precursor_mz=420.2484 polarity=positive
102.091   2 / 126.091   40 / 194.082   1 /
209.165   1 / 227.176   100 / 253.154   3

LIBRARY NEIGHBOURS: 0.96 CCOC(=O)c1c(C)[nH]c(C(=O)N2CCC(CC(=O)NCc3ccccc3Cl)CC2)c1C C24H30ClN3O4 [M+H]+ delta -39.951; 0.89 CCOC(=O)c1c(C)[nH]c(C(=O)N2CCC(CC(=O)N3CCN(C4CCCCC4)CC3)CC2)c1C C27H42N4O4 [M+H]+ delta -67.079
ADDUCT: [M+H]+
NEUTRAL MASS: 419.2420
FORMULA: C22H33N3O5
PRECURSOR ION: C22H34N3O5+
FRAGMENTS: 227.176 C12H23N2O2+, 126.091 C7H12NO+
GROUPS: ester, amide, piperidine
SMILES: CCOC(=O)c1c(C)[nH]c(C(=O)N2CCC(CC(=O)NCC3CCCO3)CC2)c1C
INSTRUMENT: Orbitrap ID-X
COLLISION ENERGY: 30% (normalized)
